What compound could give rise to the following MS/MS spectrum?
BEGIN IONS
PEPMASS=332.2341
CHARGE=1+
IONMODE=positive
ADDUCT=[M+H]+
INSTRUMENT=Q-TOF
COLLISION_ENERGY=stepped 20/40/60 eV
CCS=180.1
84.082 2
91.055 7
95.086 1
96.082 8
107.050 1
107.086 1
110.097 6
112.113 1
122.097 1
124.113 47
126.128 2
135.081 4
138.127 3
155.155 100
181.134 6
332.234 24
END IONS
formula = C19H29N3O2
smiles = O=C(NCc1ccccc1OCC)N1CCCC1C1CCCN1C
